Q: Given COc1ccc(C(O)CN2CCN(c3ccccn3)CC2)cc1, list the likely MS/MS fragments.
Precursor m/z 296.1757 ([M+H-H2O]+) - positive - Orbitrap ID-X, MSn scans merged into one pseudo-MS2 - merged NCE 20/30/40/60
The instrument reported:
51.0229 14 C4H3+
78.0337 26 C5H4N+
79.0540 4 C6H7+
91.0540 4 C7H7+
94.0649 4 C6H8N+
96.0442 35
105.0696 6 C8H9+
119.0601 6 C7H7N2+
121.0759 100 C7H9N2+
131.0601 3 C8H7N2+
132.0680 6 C8H8N2+
135.0804 12 C9H11O+
147.0916 61 C9H11N2+
161.0950 4
202.1229 3 C13H16NO+
253.1340 8 C16H17N2O+
296.1760 63 C18H22N3O+
